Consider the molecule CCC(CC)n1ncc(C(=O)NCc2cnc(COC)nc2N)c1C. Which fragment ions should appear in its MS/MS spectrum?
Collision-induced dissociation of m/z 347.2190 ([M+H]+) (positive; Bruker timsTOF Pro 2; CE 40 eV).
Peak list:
m/z 81.0459 (I 0.09)
m/z 109.0406 (I 1.00)
m/z 152.0828 (I 0.12)
m/z 169.1099 (I 0.02)
m/z 179.1188 (I 0.27)
m/z 195.0885 (I 0.04)
m/z 277.1420 (I 0.03)
m/z 347.2198 (I 0.03)
